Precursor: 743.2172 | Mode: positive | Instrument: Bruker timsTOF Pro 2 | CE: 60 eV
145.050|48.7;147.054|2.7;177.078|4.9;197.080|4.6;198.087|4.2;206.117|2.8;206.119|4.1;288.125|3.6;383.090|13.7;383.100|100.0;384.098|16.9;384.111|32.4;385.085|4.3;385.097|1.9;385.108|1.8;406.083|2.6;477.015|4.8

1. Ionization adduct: [2M+Na]+
2. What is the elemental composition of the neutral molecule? C18H20N2O4S
3. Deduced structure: COc1ccccc1NS(=O)(=O)c1ccc2c(c1)CCCN2C(C)=O
